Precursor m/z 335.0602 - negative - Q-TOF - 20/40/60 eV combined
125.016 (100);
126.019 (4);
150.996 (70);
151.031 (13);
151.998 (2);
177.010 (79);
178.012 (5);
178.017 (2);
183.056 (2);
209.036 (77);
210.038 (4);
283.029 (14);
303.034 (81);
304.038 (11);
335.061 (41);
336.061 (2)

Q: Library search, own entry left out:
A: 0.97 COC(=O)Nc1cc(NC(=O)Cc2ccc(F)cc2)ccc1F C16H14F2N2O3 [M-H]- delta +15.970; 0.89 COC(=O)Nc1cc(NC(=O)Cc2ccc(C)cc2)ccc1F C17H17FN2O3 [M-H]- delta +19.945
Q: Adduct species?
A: [M-H]-
Q: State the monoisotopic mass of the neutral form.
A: 336.0677
Q: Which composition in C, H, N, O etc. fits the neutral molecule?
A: C16H14ClFN2O3
Q: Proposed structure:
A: COC(=O)Nc1cc(NC(=O)Cc2ccc(Cl)cc2)ccc1F
